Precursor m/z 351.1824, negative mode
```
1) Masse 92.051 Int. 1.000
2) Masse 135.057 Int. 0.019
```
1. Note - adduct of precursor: [M-H]-
2. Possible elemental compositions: C12H25F5N4O2 (-0.3 ppm), C10H22F2N10O2 (+0.4 ppm), C20H24N4O2 (-0.7 ppm); 36 CHNOPSFCl formulas within 10 ppm
3. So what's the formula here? C20H24N4O2
4. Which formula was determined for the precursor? C20H23N4O2-
5. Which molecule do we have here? 4-methyl-N-{2-[1-(4-methylpyridine-3-carbonyl)pyrrolidin-3-yl]ethyl}pyridine-3-carboxamide
6. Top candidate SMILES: Cc1ccncc1C(=O)NCCC1CCN(C(=O)c2cnccc2C)C1
7. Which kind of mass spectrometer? Bruker timsTOF Pro 2
8. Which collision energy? 60 eV
9. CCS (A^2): 183.2
